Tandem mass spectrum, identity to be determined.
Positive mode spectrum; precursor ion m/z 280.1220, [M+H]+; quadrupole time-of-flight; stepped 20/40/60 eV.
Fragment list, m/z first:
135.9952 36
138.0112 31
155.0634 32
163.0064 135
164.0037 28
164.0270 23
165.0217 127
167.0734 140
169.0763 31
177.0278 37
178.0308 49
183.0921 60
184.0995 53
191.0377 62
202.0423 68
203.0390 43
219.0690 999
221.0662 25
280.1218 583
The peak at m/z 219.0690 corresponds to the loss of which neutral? C2H7NO. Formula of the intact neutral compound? C14H18ClN3O. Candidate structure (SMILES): N#Cc1cc(Cl)ccc1N1CCC(NCCO)CC1.
